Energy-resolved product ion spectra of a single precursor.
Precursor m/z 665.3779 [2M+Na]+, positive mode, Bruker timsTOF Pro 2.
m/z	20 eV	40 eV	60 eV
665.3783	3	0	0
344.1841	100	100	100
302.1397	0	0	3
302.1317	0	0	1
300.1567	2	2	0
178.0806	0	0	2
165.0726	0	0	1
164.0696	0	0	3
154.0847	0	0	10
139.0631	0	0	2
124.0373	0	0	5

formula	C18H27NO4
name	1-[(2S,4S)-2-(hydroxymethyl)-4-methoxypyrrolidin-1-yl]-2-[5-methyl-2-(propan-2-yl)phenoxy]ethan-1-one
smiles	O=C(COc1cc(C)ccc1C(C)C)N1CC(OC)CC1CO
